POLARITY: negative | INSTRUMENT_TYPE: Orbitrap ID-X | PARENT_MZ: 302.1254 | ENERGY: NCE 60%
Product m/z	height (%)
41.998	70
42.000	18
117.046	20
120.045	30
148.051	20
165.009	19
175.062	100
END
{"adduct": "[M-H]-", "neutral_mass": "303.1331", "formula": "C14H17N5O3", "fragments": "175.062 C8H7N4O-; 120.045 C7H6NO-; 41.998 CNO-", "diagnostic_ions": "41.998 = cyanate", "groups": "amide, benzene ring", "smiles": "CCC(=O)NC(C)C(=O)Nc1cccc(-c2n[nH]c(=O)[nH]2)c1"}
